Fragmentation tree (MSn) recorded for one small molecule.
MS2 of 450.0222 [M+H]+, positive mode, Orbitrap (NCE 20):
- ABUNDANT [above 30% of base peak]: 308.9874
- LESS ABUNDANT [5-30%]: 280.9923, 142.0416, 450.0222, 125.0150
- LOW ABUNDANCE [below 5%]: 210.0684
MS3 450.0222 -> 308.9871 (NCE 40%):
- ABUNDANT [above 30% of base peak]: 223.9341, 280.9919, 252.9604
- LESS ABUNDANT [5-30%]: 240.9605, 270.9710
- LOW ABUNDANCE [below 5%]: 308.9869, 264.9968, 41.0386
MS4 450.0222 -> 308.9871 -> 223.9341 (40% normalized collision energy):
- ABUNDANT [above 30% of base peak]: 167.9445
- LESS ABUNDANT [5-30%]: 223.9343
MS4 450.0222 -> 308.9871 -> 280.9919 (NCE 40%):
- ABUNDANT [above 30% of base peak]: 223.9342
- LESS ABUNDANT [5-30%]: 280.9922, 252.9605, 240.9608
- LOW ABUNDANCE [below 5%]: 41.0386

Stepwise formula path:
C19H18BrClN3O3+ -(C7H8ClN)-> C12H10BrN2O3+ -(C4H7NO)-> C8H3BrNO2+
C19H18BrClN3O3+ -(C7H8ClN)-> C12H10BrN2O3+ -(CO)-> C11H10BrN2O2+
- Provide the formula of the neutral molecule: C19H17BrClN3O3
- Canonical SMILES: O=C(CCCn1c(=O)[nH]c2ccc(Br)cc2c1=O)NCc1cccc(Cl)c1
